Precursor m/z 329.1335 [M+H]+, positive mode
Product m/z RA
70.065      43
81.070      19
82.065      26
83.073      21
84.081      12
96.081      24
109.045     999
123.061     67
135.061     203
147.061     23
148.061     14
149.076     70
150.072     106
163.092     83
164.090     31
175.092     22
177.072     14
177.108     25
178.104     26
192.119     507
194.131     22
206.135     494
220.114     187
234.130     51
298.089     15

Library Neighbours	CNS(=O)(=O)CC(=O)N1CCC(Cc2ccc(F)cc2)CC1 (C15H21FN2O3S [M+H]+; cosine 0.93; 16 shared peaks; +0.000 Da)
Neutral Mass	328.1257
Candidate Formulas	C9H21ClN6O5 (+0.1 ppm), C15H21FN2O3S (+1.6 ppm), C14H26ClFO3S (-4.0 ppm); 59 CHNOPSFCl formulas within 10 ppm
Formula	C15H21FN2O3S
Diagnostic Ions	109.045 = fluorobenzyl
Rdbe	6
Smiles	CNS(=O)(=O)CC(=O)N1CCC(Cc2ccccc2F)CC1
Instrument	Bruker timsTOF Pro 2
Collision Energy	40 eV
Ccs	176.8
